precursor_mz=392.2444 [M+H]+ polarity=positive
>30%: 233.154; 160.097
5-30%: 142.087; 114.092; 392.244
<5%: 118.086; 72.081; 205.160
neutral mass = 391.2359
formula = C22H33NO5
class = Naphthofurans
np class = Terpenoids; Sesquiterpenoids; Drimane sesquiterpenoids
name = Berkedrimane A
smiles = CC(=O)NC(C(=O)OC1CCC(C)(C)C2CC=C3C(=O)OCC3C12C)C(C)C
reported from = Penicillium solitum
instrument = Orbitrap ID-X
collision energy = NCE 15%
